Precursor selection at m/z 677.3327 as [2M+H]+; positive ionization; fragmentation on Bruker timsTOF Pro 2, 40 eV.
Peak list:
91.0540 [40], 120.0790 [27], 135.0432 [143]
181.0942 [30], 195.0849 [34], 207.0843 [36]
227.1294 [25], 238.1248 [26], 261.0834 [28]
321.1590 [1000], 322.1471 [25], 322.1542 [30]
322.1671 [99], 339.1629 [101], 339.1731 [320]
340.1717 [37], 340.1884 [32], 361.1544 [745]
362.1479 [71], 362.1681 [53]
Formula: C20H22N2O3
Smiles: O=C(NCC1CC(=O)N(Cc2ccccc2)C1)c1cccc(CO)c1
